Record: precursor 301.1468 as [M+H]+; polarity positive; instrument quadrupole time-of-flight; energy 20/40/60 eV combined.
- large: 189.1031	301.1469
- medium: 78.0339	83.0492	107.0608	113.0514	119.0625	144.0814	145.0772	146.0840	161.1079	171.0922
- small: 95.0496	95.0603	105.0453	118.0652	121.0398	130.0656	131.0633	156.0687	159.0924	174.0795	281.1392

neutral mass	300.1386
formula	C16H17FN4O
fragments	189.1031 C11H13N2O+; 171.0922 C11H11N2+; 161.1079 C10H13N2+; 107.0608 C6H7N2+; 78.0339 C5H4N+
smiles	c1ccc(N2CC(C)C(C(=O)Nc3ccncc3F)C2)nc1
